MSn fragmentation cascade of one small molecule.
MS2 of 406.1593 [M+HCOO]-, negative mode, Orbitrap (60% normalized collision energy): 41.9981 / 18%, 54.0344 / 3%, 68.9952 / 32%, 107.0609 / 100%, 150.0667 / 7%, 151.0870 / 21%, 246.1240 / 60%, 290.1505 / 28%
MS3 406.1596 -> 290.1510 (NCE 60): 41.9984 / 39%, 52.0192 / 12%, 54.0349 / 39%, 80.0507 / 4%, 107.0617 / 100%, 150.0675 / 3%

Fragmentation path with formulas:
C17H23F3N3O5- -(C2H3F3O2)-> C15H20N3O3-
Which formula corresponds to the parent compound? C16H22F3N3O3. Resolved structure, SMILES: CC1Cc2c(C(=O)NC3CCC(O)(C(F)(F)F)CC3)n[nH]c2C(C)O1.
